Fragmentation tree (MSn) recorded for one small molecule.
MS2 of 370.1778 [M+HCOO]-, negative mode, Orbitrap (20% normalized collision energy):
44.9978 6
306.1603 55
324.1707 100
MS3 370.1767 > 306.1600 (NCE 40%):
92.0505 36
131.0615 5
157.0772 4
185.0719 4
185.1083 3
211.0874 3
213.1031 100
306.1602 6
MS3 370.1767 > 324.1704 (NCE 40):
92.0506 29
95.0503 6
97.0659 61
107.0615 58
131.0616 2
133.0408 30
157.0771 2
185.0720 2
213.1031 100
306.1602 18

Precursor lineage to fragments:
C20H24N3O4- -(CH4O3)-> C19H20N3O-
C20H24N3O4- -(CH2O2)-> C19H22N3O2-
FORMULA	C19H23N3O2
CLASS	Benzene and substituted derivatives / Anilides
SMILES	Nc1ccccc1NC(=O)CCCCCC(=O)Nc1ccccc1
